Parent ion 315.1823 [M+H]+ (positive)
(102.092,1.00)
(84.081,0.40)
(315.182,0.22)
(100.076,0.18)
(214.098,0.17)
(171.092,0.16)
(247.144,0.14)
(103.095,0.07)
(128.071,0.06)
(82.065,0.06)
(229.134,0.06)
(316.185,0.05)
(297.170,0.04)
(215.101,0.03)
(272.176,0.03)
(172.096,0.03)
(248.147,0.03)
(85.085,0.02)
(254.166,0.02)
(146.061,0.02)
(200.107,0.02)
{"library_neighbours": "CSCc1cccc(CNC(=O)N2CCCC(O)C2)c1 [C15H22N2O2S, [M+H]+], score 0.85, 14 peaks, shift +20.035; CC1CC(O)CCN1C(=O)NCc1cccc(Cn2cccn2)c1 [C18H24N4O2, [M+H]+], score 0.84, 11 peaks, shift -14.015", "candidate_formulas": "C17H22N4O2 (+2.4 ppm), C14H26ClF3N2 (+4.3 ppm), C12H28FN2O4P (-6.5 ppm); 28 CHNOPSFCl formulas within 10 ppm", "formula": "C17H22N4O2", "smiles": "N(Cc1cccc(Cn2cccn2)c1)C(=O)N1CCC(C)(O)C1", "instrument": "Bruker timsTOF Pro 2", "collision_energy": "20 eV", "ccs": "172.4"}
